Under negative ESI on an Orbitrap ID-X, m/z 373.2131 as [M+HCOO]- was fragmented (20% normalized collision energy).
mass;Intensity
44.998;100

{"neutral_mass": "328.2151", "candidate_formulas": "C20H28N2O2 (-0.6 ppm), C13H28N8S (-2.6 ppm), C17H29FN2O3 (-4.0 ppm), C13H25FN8O (+4.1 ppm); 11 CHNOPSFCl formulas within 5 ppm", "formula": "C20H28N2O2", "smiles": "C1C(NC(=O)NC2CC(C)(C)c3ccccc32)CCOC1C1CC1"}
